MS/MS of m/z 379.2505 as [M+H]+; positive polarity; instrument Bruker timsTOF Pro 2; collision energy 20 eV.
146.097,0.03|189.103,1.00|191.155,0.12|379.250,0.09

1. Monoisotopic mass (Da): 378.2420
2. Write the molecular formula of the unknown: C23H30N4O
3. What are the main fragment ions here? 191.155 C12H19N2+, 189.103 C11H13N2O+
4. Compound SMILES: Cc1cccc(NC2CCN(C(=O)NCc3ccc4c(n3)CCCC4)CC2)c1
5. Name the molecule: 4-[(3-methylphenyl)amino]-N-[(5,6,7,8-tetrahydroquinolin-2-yl)methyl]piperidine-1-carboxamide
